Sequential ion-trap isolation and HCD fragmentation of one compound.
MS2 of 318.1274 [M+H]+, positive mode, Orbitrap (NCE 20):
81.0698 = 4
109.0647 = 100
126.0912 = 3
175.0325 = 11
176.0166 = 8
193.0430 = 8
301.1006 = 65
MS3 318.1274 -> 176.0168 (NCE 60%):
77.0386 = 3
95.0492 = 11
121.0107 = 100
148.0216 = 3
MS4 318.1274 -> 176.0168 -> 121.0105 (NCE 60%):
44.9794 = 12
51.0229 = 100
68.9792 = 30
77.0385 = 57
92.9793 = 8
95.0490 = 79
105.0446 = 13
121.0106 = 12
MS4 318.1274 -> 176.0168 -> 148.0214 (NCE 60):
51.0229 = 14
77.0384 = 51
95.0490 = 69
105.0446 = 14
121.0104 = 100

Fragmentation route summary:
C16H20N3O2S+ -(C7H14N2O)-> C9H6NOS+ -(C2HNO)-> C7H5S+
C16H20N3O2S+ -(C7H14N2O)-> C9H6NOS+ -(CO)-> C8H6NS+
formula	C16H19N3O2S
smiles	NC(=O)C1CCCCC1NC(=O)Cc1nsc2ccccc12
